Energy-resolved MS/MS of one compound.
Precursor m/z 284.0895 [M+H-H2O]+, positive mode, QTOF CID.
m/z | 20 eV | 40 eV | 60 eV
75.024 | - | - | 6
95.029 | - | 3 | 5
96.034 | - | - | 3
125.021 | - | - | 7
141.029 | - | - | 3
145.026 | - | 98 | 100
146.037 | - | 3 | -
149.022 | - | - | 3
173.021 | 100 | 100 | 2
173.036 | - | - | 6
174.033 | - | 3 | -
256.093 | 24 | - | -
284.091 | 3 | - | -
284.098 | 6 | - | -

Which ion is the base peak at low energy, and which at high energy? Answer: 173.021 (C8H4F3O+) and 145.026 (C7H4F3+), respectively.
1. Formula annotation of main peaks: 256.093 C13H13F3NO+, 173.021 C8H4F3O+, 145.026 C7H4F3+
2. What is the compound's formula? C14H14F3NO3
3. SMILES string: O=C(O)C1CCCN(C(=O)c2ccc(C(F)(F)F)cc2)C1
